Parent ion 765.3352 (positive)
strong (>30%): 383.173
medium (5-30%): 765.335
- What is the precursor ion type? [2M+H]+
- Formula: C20H22N4O4
- What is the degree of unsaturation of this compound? 12
- Instrument: Bruker timsTOF Pro 2
- Which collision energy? 20 eV
- Collision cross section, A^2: 269.3
